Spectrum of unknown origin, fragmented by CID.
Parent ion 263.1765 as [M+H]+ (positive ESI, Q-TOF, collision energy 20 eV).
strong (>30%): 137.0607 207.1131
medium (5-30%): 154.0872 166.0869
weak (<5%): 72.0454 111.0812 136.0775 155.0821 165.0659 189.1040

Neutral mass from [M+H]+: 263.1765 - 1.0073 = 262.1692 Da.
Of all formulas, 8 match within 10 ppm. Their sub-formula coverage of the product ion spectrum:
C8H22N8S +1.6 ppm, 97%
C15H22N2O2 +4.2 ppm, 100%
C10H23ClN6 +7.4 ppm, 97%
C8H22N8S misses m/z 111.0812; C15H22N2O2 gets it as C7H11O+.
Most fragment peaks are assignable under C15H22N2O2, so it is kept (+4.2 ppm, RDBE 6).
Interpretation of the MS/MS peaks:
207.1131 C11H15N2O2+, loss of butene (C4H8)
166.0869 C9H12NO2+, loss of C6H11N
154.0872 C8H12NO2+, loss of C7H11N
137.0607 C8H9O2+, loss of C7H14N2
111.0812 C7H11O+, loss of C8H12N2O
Which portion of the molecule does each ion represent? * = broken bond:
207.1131 *N(CCC#N)C(=O)c1occc1C(C)C
154.0872 *N(*)C(=O)c1occc1C(C)C
137.0607 *C(=O)c1occc1C(C)C
111.0812 *c1occc1C(C)C
These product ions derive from CC(C)c1ccoc1C(=O)N(CCC#N)C(C)(C)C, molecular formula C15H22N2O2.
